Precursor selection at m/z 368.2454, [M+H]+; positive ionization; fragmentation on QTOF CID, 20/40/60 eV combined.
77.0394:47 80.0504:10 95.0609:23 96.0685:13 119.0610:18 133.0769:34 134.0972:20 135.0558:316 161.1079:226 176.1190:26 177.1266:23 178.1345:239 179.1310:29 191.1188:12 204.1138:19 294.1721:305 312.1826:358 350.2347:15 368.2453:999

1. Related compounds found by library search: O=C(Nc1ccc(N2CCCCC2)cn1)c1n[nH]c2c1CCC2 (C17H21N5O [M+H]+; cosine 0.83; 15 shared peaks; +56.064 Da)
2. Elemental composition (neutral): C21H29N5O
3. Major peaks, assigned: 312.1826 C17H22N5O+, 294.1721 C17H20N5+, 135.0558 C7H7N2O+
4. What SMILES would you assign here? CC(C)(C)n1nc(C(=O)Nc2ccc(N3CCCCC3)cn2)cc1C1CC1
